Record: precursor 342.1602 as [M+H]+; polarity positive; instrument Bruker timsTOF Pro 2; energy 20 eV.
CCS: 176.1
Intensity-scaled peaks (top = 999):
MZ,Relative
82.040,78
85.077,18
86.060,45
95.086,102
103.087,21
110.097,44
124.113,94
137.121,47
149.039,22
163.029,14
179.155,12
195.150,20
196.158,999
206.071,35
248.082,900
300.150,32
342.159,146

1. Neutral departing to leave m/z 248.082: C7H10
2. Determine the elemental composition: C14H23N5O3S
3. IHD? 6
4. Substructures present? amide, sulfonamide, piperazine
5. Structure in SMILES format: CC(=O)N1CCN(S(=O)(=O)c2cnnn2C)CC12CCCCC2
